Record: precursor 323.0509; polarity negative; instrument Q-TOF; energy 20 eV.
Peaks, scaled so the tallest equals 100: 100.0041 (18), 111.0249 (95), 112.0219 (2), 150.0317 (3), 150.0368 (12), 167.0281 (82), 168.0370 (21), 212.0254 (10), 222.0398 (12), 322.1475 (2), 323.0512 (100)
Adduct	[M-H]-
Formula	C14H13FN2O4S
Smiles	Cc1nc(COc2ccc(F)cc2)sc1C(=O)NCC(=O)O
Name	2-({2-[(4-fluorophenoxy)methyl]-4-methyl-1,3-thiazol-5-yl}formamido)acetic acid
